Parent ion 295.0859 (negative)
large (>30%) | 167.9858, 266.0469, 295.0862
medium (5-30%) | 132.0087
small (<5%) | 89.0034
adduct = [M-H]-
candidate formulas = C14H17ClN2O3 (+1.4 ppm), C11H18ClFN2O4 (-2.5 ppm), C7H14ClFN8O2 (+6.6 ppm); 40 CHNOPSFCl formulas within 10 ppm
formula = C14H17ClN2O3
smiles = CCOc1ccc(NC(=O)C2CCCC(=O)N2)cc1Cl
instrument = Bruker timsTOF Pro 2
collision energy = stepped 20/40/60 eV
ccs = 173.1
